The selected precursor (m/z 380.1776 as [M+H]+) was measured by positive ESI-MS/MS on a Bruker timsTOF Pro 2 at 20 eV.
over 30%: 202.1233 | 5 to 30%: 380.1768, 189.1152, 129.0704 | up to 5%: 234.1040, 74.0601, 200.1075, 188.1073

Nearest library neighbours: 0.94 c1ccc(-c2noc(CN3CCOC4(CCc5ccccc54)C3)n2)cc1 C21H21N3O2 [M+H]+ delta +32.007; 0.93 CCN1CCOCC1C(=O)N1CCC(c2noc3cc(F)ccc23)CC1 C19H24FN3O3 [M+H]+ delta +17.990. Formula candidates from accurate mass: C11H27F2N5O5S (+0.6 ppm), C22H22FN3O2 (+1.9 ppm), C14H29N5O3S2 (-2.3 ppm), C12H20F3N9O2 (+2.9 ppm), C20H30NO2PS (-8.3 ppm); 78 CHNOPSFCl formulas within 10 ppm. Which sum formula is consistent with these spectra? C22H22FN3O2. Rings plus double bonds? 13. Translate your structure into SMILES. Fc1cccc(Cc2noc(CN3CCOC4(CCc5ccccc54)C3)n2)c1. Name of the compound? 4'-({3-[(3-fluorophenyl)methyl]-1,2,4-oxadiazol-5-yl}methyl)-2,3-dihydrospiro[indene-1,2'-morpholine].
